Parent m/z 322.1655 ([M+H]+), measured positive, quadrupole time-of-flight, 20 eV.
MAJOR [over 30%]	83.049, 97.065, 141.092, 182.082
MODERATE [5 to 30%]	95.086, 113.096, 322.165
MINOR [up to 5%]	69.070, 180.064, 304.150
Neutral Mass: 321.1576
Precursor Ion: C17H24NO5+
Fragments: 182.082 C9H12NO3+, 141.092 C8H13O2+, 113.096 C7H13O+, 97.065 C6H9O+, 83.049 C5H7O+
Formula: C17H23NO5
Rdbe: 7
Groups: carboxylic acid, amide, benzene ring
Smiles: C(Oc1ccc(NC(=O)C(C)C2CCOCC2)c(C)c1)C(=O)O
Name: 2-{3-methyl-4-[2-(oxan-4-yl)propanamido]phenoxy}acetic acid
